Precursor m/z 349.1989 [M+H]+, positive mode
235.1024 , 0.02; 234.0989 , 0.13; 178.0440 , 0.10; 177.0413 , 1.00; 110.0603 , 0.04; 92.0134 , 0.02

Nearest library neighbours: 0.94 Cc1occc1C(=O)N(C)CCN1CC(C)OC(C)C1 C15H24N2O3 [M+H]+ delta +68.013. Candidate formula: C16H24N6O3. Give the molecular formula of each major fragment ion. 234.0989 C10H12N5O2+, 177.0413 C7H5N4O2+, 110.0603 C6H8NO+. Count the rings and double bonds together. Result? 8. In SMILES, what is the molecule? CC1CN(CCN(C)C(=O)c2n[nH]c3c(=O)n(C)cnc23)CC(C)O1. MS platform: Bruker timsTOF Pro 2. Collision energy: 60 eV. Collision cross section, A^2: 185.0.
